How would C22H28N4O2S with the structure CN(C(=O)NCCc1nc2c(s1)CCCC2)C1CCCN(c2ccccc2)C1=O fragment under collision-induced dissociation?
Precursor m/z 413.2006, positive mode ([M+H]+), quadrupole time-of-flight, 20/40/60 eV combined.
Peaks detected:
strong (>30%): 413.2015 [C22H29N4O2S+] 166.0690 [C9H12NS+]
medium (5-30%): 168.0657 155.0819 [C7H11N2O2+] 138.0374 [C7H8NS+]
weak (<5%): 248.1393 [C13H18N3O2+] 113.0391 [C9H5+] 84.0808 [C5H10N+]
CCS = 191.4
